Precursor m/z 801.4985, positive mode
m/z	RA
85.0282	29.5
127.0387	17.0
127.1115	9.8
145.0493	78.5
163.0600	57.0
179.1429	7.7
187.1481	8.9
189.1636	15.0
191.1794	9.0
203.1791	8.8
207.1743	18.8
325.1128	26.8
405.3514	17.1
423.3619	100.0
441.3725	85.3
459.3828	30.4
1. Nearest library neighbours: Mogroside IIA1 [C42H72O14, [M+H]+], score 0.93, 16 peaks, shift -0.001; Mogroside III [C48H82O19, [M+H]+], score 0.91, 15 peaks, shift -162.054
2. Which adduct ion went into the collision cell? [M+H]+
3. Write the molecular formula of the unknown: C42H72O14
4. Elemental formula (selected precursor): C42H73O14+
5. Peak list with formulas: 459.3828 C30H51O3+; 441.3725 C30H49O2+; 423.3619 C30H47O+; 163.0600 C6H11O5+; 145.0493 C6H9O4+
6. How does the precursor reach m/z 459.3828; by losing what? C12H22O11
7. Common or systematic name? Mogroside II-A
8. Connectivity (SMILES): CC(CCC(OC1OC(CO)C(O)C(O)C1OC1OC(CO)C(O)C(O)C1O)C(C)(C)O)C1CCC2(C)C3CC=C4C(CCC(O)C4(C)C)C3(C)C(O)CC12C
9. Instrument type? Orbitrap ID-X
10. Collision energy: 20% (normalized)
